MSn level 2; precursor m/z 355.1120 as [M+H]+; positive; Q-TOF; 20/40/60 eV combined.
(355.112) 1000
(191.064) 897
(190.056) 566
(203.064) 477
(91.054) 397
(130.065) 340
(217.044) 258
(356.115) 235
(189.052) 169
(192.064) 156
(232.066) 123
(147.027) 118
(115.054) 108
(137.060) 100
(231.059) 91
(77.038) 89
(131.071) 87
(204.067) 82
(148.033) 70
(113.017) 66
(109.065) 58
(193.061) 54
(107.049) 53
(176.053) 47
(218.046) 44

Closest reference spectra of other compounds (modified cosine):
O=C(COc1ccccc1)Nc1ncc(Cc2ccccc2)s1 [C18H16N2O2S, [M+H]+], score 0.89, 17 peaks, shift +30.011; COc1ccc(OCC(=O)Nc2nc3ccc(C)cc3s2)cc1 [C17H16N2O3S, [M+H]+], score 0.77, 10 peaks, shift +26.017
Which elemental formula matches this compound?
C19H18N2O3S
Main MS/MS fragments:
217.044 C11H9N2OS+; 203.064 C11H11N2S+; 191.064 C10H11N2S+; 190.056 C10H10N2S+; 91.054 C7H7+
Peaks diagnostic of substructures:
91.054 = benzyl/tropylium, 77.038 = phenyl
What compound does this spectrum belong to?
N-(5-benzyl-1,3-thiazol-2-yl)-2-(4-methoxyphenoxy)acetamide
Suggested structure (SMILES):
COc1ccc(OCC(=O)Nc2ncc(Cc3ccccc3)s2)cc1
